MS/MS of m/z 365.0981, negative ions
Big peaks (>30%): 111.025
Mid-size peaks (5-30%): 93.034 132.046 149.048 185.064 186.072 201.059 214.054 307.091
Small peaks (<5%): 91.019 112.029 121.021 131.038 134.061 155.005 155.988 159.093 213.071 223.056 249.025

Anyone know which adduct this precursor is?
[M-H]-
Formulas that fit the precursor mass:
C10H19FN8O2S2 (-0.7 ppm), C17H19FN2O4S (+1.1 ppm), C12H14F4N6O3 (-2.7 ppm), C20H15F5O (+2.9 ppm); 129 CHNOPSFCl formulas within 10 ppm
So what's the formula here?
C17H19FN2O4S
Formula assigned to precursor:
C17H18FN2O4S-
Precursor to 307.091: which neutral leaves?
C2H2O2
Deduced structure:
CC(C)NS(=O)(=O)c1ccc(NC(=O)COc2cccc(F)c2)cc1
Instrument:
Bruker timsTOF Pro 2
Collision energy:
40 eV
CCS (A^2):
189.6
